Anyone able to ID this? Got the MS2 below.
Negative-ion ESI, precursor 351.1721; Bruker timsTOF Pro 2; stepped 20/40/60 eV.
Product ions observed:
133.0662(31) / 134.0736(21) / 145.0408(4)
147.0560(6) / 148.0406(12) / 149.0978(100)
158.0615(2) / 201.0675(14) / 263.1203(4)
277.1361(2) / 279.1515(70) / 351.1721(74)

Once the [M-H]- adduct is accounted for, M = 351.1721 + 1.0073 = 352.1794 Da.
10 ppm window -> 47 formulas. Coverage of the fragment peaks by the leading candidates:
C14H24N8OS 0.0 ppm, 100%
C18H25FN2O4 -1.3 ppm, 100%
C21H24N2O3 +1.9 ppm, 100%
C16H25ClN6O +4.4 ppm, 100%
Result: C21H24N2O3 (+1.9 ppm, RDBE 11). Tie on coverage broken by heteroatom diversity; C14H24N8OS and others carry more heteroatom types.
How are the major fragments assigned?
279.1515 C18H19N2O-, loss of C3H4O2
201.0675 C11H9N2O2-, loss of C10H14O
149.0978 C10H13O-, loss of C11H10N2O2
148.0406 C8H6NO2-, loss of C13H17NO
147.0560 C8H7N2O-, loss of C13H16O2
145.0408 C8H5N2O-, loss of C13H18O2
134.0736 C9H10O-, loss of C12H13N2O2
133.0662 C9H9O-, loss of C12H14N2O2
Q: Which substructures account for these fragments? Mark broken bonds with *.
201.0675 *C(C)C(=O)Nc1cccc2c1CNC2=O
149.0978 *Oc1cccc(C(C)(C)C)c1
147.0560 *Nc1cccc2c1CNC2=O
145.0408 *Nc1cccc2c1CNC2=O
This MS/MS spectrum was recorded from CC(Oc1cccc(C(C)(C)C)c1)C(=O)Nc1cccc2c1CNC2=O, which has the formula C21H24N2O3.
